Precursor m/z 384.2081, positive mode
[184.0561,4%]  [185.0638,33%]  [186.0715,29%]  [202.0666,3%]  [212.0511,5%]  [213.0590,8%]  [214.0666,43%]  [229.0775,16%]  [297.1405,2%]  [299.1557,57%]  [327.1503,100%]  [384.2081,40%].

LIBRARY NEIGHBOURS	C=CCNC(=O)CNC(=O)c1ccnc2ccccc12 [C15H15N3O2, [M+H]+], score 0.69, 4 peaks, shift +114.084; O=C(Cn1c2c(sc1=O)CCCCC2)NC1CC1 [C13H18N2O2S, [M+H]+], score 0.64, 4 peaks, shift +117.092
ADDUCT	[M+H]+
NEUTRAL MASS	383.2009
CANDIDATE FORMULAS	C22H26FN3O2 (-0.2 ppm), C19H27F2N3O3 (-3.2 ppm), C18H35Cl2NO3 (+3.7 ppm); 28 CHNOPSFCl formulas within 5 ppm
FORMULA	C22H26FN3O2
PRECURSOR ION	C22H27FN3O2+
FRAGMENTS	327.1503 C19H20FN2O2+; 299.1557 C18H20FN2O+; 229.0775 C13H10FN2O+; 214.0666 C13H9FNO+; 213.0590 C13H8FNO+; 212.0511 C13H7FNO+; 186.0715 C12H9FN+; 185.0638 C12H8FN+
CLASS	Phenylpyridines
SMILES	C(C)(C)(C)CNC(=O)c1ccc(-c2cc(C(=O)NC3CC3)cc(F)c2C)nc1
NAME	Losmapimod
INSTRUMENT	Orbitrap ID-X
COLLISION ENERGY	stepped or merged NCE 20/45/60
